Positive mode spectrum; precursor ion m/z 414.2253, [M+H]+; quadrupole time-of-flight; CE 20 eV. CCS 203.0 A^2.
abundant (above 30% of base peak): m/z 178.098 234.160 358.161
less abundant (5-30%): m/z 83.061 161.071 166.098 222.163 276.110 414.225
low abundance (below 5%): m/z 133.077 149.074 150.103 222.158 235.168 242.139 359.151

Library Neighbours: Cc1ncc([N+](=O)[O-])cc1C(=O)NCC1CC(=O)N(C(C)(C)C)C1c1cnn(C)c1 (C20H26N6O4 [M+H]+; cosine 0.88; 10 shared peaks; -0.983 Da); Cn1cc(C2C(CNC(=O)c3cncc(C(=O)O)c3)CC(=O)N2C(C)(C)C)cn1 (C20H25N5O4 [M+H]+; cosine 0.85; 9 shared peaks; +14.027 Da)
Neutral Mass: 413.2175
Formula: C20H27N7O3
Fragments: 358.161 C16H20N7O3+, 234.160 C13H20N3O+, 178.098 C9H12N3O+, 166.098 C8H12N3O+, 83.061 C4H7N2+
Neutral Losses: C4H8 (butene) to 358.161
Rdbe: 11
Smiles: Cn1cc(C2C(CNc3c(C#N)c(=O)n(C)c(=O)n3C)CC(=O)N2C(C)(C)C)cn1
